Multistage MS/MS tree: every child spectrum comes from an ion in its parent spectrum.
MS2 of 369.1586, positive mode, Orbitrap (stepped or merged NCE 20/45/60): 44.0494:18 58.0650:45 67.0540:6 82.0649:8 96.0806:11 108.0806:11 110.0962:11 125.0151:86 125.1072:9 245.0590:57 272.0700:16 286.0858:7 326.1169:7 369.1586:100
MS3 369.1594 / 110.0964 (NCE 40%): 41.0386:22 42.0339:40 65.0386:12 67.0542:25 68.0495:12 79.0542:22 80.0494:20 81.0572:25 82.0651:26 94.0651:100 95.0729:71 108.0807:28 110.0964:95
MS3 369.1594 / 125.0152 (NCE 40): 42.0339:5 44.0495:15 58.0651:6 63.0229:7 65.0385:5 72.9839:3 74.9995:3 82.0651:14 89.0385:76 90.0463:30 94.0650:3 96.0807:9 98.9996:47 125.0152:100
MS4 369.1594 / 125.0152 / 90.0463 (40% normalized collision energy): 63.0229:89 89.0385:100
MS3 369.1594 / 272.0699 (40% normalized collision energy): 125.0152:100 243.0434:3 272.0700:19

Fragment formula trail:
C19H22ClN6+, minus C12H10ClN5 gives C7H12N+
C19H22ClN6+, minus C12H16N6 gives C7H6Cl+, minus Cl gives C7H6+
C19H22ClN6+, minus C6H11N gives C13H11ClN5+
1. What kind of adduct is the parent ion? [M+H]+
2. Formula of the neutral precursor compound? C19H21ClN6
3. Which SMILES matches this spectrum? CN1CC2CN(c3ncnc4c3cnn4Cc3cccc(Cl)c3)CC2C1
